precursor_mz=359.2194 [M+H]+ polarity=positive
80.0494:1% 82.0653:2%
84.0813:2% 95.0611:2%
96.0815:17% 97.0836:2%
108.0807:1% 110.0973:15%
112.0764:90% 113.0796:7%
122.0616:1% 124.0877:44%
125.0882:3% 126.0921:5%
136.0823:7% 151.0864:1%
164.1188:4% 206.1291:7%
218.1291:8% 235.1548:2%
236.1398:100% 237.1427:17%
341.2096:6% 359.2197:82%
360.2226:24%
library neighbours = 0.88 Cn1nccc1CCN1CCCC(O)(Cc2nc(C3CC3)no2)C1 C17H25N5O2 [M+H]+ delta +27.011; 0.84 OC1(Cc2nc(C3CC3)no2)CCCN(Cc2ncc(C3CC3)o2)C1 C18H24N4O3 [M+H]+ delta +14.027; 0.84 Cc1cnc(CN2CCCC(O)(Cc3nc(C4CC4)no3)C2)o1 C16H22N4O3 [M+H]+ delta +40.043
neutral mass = 358.2117
candidate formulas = C20H29F3O2 (+0.4 ppm), C18H26N6O2 (+1.1 ppm), C15H30ClF3N4 (+2.8 ppm), C26H27F (+6.8 ppm), C14H32ClFN4O3 (-7.2 ppm); 41 CHNOPSFCl formulas within 10 ppm
formula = C18H26N6O2
groups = alcohol, tertiary amine, piperidine
smiles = OC1(Cc2nc(C3CC3)no2)CCCN(Cc2nnc3n2CCCC3)C1
instrument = Bruker timsTOF Pro 2
collision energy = 20/40/60 eV combined
ccs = 185.8
